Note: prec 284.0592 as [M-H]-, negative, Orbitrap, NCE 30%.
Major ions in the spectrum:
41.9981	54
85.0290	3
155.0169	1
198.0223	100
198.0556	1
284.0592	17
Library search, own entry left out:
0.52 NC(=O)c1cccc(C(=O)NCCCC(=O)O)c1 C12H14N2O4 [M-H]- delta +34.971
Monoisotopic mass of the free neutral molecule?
285.0671
Formulas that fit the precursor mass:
C15H12ClN3O (-1.4 ppm), C12H15NO5S (-2.2 ppm), C7H14Cl2FN7 (-2.5 ppm), C10H9F2N5O3 (-3.0 ppm); 15 CHNOPSFCl formulas within 5 ppm
Anyone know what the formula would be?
C12H15NO5S
Which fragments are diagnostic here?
41.9981 = cyanate
Resolved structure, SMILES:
CC(CNC(=O)c1ccc(S(C)(=O)=O)cc1)C(=O)O
